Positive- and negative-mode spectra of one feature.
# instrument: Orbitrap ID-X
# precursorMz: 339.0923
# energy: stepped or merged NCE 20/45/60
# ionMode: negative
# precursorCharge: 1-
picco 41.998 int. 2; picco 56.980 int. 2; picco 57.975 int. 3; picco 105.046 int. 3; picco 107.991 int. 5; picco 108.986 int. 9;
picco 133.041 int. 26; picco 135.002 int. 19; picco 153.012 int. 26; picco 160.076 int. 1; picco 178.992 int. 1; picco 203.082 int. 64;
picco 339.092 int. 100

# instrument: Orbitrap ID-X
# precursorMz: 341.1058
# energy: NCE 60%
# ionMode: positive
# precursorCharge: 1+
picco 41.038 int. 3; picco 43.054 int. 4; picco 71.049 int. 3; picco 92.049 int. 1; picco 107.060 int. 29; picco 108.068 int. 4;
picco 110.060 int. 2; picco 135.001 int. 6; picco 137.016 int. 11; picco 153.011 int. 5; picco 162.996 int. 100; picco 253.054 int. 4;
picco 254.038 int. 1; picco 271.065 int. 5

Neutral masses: 340.0996 from 339.0923 as [M-H]-, 340.0985 from 341.1058 as [M+H]+.
Give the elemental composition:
C17H16N4O2S
Annotate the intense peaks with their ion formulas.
from the [M+H]+ precursor, 271.065 C13H11N4OS+, 162.996 C7H3N2OS+, 137.016 C6H5N2S+, 135.001 C6H3N2S+, 107.060 C6H7N2+
2D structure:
CCCC(=O)Nc1ccc(NC(=O)c2ccc3nsnc3c2)cc1
